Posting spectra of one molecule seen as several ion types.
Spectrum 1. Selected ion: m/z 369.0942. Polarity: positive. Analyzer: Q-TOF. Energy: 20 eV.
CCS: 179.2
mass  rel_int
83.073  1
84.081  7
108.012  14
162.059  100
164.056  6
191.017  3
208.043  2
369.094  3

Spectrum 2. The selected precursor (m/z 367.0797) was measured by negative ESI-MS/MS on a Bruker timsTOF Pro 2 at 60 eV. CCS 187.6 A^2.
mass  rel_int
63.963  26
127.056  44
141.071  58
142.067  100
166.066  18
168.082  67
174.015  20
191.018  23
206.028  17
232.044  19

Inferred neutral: 368.0869 from 369.0942 as [M+H]+, 368.0870 from 367.0797 as [M-H]-
Q: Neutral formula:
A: C16H20N2O4S2
Q: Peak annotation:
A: from the [M-H]- precursor, 232.044 C12H10NO2S-; 191.018 C10H7O2S-; 174.015 C10H6OS-; 127.056 C10H7-; 63.963 O2S-
Q: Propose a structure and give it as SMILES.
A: c1ccc2ccc(S(=O)(=O)NC3CCN(S(C)(=O)=O)CC3)cc2c1
Q: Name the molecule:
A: N-(1-methanesulfonylpiperidin-4-yl)naphthalene-2-sulfonamide
